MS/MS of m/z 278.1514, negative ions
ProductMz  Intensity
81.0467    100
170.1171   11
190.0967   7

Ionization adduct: [M-H]-. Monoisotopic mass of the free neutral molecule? 279.1583. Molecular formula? C14H21N3O3. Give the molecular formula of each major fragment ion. 190.0967 C10H12N3O-, 170.1171 C9H16NO2-, 81.0467 C4H5N2-. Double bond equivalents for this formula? 6. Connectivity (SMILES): CC(C)(C(=O)O)C1CCCN(C(=O)c2c[nH]c(C)n2)C1. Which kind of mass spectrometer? Bruker timsTOF Pro 2. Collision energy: 60 eV. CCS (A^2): 164.6.
